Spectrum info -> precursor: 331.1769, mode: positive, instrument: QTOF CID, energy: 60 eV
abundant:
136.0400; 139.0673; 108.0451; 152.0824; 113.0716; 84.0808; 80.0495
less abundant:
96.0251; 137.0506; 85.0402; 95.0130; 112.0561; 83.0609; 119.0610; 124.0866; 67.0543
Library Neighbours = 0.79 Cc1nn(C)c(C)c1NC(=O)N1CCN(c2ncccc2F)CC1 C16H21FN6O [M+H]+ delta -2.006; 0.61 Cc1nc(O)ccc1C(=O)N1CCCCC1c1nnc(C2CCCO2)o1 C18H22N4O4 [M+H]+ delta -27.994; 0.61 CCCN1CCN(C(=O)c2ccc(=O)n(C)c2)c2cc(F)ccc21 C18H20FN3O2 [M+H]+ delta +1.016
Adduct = [M+H]+
Neutral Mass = 330.1692
Formula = C17H22N4O3
Fragments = 152.0824 C7H10N3O+; 136.0400 C7H6NO2+; 108.0451 C6H6NO+
Smiles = CCn1cc(OC2CCCC2NC(=O)c2ccc(O)nc2C)cn1
